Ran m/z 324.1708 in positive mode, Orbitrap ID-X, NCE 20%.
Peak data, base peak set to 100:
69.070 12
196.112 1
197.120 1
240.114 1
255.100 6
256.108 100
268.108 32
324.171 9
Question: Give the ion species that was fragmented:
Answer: [M+H]+
Question: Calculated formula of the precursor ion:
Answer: C19H22N3O2+
Question: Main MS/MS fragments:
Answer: 268.108 C15H14N3O2+; 256.108 C14H14N3O2+; 255.100 C14H13N3O2+; 69.070 C5H9+
Question: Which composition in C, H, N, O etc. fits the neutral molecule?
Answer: C19H21N3O2
Question: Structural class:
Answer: Amino acids, peptides, and analogues
Question: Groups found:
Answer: lactam, benzene ring, indole, piperazine
Question: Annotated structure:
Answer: O=C1NC(=Cc2c(C(C)(C)C=C)[nH]c3ccccc23)C(=O)NC1C
Question: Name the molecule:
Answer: neoechinulin A
Question: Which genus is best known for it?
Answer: Aspergillus
